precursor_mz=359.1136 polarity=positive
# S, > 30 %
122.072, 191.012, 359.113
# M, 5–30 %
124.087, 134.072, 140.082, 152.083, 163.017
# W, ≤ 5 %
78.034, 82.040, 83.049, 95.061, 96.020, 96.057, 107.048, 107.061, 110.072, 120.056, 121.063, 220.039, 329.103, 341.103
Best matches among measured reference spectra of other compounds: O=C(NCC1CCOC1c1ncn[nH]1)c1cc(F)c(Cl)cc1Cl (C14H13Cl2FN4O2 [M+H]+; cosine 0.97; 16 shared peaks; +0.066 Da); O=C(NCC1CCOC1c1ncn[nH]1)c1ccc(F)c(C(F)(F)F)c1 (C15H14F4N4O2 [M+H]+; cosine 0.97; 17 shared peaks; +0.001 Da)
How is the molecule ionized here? [M+H]+
Formula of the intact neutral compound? C15H14F4N4O2
Ion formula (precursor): C15H15F4N4O2+
Structural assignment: O=C(NCC1CCOC1c1ncn[nH]1)c1cccc(C(F)(F)F)c1F
Instrument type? Bruker timsTOF Pro 2
Collision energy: 20/40/60 eV combined
CCS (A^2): 178.3
